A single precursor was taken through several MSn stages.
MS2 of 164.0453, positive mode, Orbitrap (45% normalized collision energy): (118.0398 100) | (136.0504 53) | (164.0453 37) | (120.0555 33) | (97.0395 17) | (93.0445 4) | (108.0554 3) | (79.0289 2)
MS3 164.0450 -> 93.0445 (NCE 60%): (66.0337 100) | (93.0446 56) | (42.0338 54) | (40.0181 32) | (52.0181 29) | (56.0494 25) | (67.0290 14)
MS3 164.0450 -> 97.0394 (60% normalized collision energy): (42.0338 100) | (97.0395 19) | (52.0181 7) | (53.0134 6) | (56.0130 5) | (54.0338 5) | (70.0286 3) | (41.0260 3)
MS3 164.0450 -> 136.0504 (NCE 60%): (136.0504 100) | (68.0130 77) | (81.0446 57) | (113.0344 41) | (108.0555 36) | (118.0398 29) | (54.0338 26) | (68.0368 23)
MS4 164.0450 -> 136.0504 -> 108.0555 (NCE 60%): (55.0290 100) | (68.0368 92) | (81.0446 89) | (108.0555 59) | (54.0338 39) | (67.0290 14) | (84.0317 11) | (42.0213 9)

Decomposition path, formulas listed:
C7H6N3O2+ -(CO)-> C6H6N3O+ -(CO)-> C5H6N3+
adduct	[M+H]+
formula	C7H5N3O2
smiles	n1ccn2cc(C(=O)O)cnc12
name	IMIDAZO[1,2-A]PYRIMIDINE-6-CARBOXYLIC ACID
